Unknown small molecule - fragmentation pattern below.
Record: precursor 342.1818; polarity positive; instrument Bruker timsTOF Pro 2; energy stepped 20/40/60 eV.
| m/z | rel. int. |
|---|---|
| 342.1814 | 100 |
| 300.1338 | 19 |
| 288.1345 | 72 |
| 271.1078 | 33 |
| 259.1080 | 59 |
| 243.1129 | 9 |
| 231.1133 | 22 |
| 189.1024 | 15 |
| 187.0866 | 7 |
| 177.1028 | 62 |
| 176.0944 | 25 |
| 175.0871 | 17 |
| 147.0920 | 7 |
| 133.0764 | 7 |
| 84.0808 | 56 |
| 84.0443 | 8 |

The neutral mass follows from [M+H]+ as 342.1818 - 1.0073 = 341.1745 Da.
The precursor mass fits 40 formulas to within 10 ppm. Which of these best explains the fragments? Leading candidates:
C12H23N9OS -0.3 ppm, 100%
C19H23N3O3 +1.7 ppm, 100%
C13H24N7O2P +4.7 ppm, 100%
Candidate C19H23N3O3 preferred (+1.7 ppm, RDBE 10); candidates such as C12H23N9OS achieve the same coverage only with more heteroatom kinds.
So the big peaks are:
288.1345 C15H18N3O3+, loss of C4H6
271.1078 C15H15N2O3+, loss of C4H9N
259.1080 C14H15N2O3+, loss of C5H9N
177.1028 C10H13N2O+, loss of C9H11NO2
84.0808 C5H10N+, loss of C14H14N2O3
Assigned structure CN1C(=O)CCc2cc(NC(=O)C3CC(=O)N(CC4CC4)C3)ccc21; molecular formula C19H23N3O3.
